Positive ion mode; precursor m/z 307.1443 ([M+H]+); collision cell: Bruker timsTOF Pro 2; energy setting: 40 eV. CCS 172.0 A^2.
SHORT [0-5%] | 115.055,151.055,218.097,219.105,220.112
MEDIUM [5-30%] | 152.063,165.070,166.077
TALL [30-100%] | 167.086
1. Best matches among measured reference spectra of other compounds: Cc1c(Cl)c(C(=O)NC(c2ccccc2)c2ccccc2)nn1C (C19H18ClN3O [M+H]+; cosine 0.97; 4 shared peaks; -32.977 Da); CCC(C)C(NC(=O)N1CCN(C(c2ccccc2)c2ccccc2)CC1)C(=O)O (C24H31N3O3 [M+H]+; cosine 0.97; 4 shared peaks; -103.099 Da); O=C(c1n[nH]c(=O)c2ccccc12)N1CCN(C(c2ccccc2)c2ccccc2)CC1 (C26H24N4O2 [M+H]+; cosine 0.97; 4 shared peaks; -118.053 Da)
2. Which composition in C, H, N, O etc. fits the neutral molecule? C19H18N2O2
3. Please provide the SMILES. Cc1oncc1NC(=O)CC(c1ccccc1)c1ccccc1
4. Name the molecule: N-(5-methyl-1,2-oxazol-4-yl)-3,3-diphenylpropanamide
